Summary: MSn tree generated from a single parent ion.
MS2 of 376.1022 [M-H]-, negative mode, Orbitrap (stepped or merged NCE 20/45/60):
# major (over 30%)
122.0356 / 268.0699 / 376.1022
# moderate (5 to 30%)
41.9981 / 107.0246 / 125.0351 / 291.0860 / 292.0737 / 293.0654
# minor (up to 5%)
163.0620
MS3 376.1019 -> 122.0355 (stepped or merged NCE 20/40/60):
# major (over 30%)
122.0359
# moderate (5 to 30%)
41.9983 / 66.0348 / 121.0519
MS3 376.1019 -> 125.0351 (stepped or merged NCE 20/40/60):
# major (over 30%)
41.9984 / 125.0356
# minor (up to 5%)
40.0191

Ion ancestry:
C17H13F3N5O2- -(C12H9F3N2O)-> C5H4N3O-
1. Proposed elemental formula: C17H14F3N5O2
2. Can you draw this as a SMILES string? FC(F)(F)c1cccc(C(=O)Nc2cc(C)nn2-c2nc(=O)cc(C)[nH]2)c1
